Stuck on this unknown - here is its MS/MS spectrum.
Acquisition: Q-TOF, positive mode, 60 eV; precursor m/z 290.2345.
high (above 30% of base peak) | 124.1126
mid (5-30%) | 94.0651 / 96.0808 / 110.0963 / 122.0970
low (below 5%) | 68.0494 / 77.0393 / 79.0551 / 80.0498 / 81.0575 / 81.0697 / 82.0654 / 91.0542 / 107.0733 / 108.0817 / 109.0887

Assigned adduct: [M+H]+. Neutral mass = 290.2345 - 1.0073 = 289.2272 Da.
With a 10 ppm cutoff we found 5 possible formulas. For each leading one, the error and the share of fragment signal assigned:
C13H28FN5O -2.0 ppm, 84%
C16H27N5 +2.0 ppm, 100%
C13H31N5S -9.7 ppm, 81%
Looks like C16H27N5 is the answer: fragments fit, +2.0 ppm, RDBE 6.
Candidate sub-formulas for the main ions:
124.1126 C8H14N+, loss of C8H14N4
122.0970 C8H12N+, loss of C8H16N4
110.0963 C7H12N+, loss of C9H16N4
96.0808 C6H10N+, loss of C10H18N4
94.0651 C6H8N+, loss of C10H20N4
81.0575 C5H7N+, loss of C11H21N4
Fragment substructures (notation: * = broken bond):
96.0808 *C1(*)CCCN(C)C1
94.0651 *C1(*)CCCN(C)C1
Structure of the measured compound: 2-[(4-cyclopropyl-5-methyl-4H-1,2,4-triazol-3-yl)methyl]-7-methyl-2,7-diazaspiro[4.5]decane, C16H27N5, Cc1nnc(CN2CCC3(CCCN(C)C3)C2)n1C1CC1.
